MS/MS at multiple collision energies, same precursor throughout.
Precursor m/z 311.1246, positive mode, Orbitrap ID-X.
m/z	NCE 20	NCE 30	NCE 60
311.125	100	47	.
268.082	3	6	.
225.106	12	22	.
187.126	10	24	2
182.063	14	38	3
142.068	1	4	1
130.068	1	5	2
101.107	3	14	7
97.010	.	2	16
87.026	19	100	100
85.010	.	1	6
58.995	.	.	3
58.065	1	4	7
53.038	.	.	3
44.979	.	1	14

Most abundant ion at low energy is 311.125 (C15H23N2OS2+); at high energy it is 87.026 (C4H7S+).
adduct	[M+H]+
fragments	225.106 C11H17N2OS+, 187.126 C9H19N2S+, 182.063 C9H12NOS+, 101.107 C5H13N2+, 97.010 C5H5S+, 87.026 C4H7S+, 44.979 CHS+
formula	C15H22N2OS2
smiles	O=C(Cc1ccsc1)N1CCCN(C2CCSC2)CC1
